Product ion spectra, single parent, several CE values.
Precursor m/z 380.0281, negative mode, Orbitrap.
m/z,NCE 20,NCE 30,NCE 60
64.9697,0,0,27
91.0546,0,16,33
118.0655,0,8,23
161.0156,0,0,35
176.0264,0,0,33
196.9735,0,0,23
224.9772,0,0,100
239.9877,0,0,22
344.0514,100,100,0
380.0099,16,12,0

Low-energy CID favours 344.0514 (C18H15ClNO2S-), whereas high-energy CID favours 224.9772 (C10H6ClO2S-).
- Precursor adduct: [M+Cl]-
- Write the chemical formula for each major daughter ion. 344.0514 C18H15ClNO2S-, 224.9772 C10H6ClO2S-, 161.0156 C10H6Cl-, 64.9697 HO2S-
- Deduce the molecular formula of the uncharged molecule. C18H16ClNO2S
- SMILES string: O=S(=O)(NCCc1ccccc1)c1ccc(Cl)c2ccccc12
